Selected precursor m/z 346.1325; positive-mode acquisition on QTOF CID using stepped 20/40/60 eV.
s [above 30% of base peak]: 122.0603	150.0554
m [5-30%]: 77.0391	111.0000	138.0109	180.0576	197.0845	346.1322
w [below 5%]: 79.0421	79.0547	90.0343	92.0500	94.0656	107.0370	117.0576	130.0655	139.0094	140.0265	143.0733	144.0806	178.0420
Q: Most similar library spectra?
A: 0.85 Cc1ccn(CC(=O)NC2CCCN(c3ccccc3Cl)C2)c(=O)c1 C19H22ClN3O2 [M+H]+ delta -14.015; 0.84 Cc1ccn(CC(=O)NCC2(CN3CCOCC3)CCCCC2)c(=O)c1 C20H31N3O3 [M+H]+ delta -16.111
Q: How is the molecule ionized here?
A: [M+H]+
Q: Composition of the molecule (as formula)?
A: C18H20ClN3O2
Q: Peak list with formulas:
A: 180.0576 C10H11ClN+; 150.0554 C8H8NO2+; 122.0603 C7H8NO+
Q: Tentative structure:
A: COc1cccc(CC(=O)NC2CCN(c3ccc(Cl)cc3)C2)n1
